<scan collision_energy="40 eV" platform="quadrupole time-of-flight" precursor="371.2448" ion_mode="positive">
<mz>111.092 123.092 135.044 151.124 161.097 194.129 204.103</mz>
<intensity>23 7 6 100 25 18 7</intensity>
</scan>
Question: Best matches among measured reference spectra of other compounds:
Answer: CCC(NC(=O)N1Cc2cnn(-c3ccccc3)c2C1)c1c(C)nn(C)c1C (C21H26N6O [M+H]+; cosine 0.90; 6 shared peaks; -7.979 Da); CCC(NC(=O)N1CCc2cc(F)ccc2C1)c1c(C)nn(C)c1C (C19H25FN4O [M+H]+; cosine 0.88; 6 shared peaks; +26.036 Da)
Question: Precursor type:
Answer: [M+H]+
Question: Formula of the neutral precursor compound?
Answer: C21H30N4O2
Question: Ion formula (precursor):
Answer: C21H31N4O2+
Question: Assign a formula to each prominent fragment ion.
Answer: 204.103 C12H14NO2+; 194.129 C10H16N3O+; 161.097 C11H13O+; 151.124 C9H15N2+; 123.092 C7H11N2+; 111.092 C6H11N2+
Question: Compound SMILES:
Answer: CCC(NC(=O)N1CCC(c2ccc(OC)cc2)C1)c1c(C)nn(C)c1C
